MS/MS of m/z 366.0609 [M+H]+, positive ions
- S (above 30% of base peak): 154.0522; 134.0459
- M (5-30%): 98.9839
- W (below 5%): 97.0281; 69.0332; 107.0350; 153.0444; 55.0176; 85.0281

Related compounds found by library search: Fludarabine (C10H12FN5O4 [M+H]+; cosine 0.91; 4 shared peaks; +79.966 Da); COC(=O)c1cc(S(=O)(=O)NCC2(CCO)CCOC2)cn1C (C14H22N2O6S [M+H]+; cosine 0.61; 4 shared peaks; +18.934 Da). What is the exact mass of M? 365.0537. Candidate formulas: C10H13FN5O7P (-0.1 ppm), C17H13F2NO4S (+0.8 ppm), C13H18ClFN3O2PS (+1.7 ppm), C12H8F5N5O3 (-3.0 ppm), C12H14ClF2N5O2S (+3.1 ppm); 65 CHNOPSFCl formulas within 5 ppm. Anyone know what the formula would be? C10H13FN5O7P. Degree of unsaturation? 7. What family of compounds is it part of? Purine nucleotides / Purine ribonucleotides. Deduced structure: Nc1nc(F)nc2c1ncn2C1OC(COP(=O)(O)O)C(O)C1O. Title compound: fludarabine phosphate. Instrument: Orbitrap ID-X. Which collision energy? NCE 60%.
